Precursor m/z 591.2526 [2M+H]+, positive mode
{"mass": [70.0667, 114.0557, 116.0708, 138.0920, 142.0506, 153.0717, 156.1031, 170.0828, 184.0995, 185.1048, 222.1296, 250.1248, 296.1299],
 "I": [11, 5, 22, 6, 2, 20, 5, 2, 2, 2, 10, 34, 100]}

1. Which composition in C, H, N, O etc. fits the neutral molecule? C15H18FNO4
2. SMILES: CCC(Oc1ccccc1F)C(=O)N1CCCC1C(=O)O
3. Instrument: Bruker timsTOF Pro 2
4. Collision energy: 40 eV
5. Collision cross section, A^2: 224.7
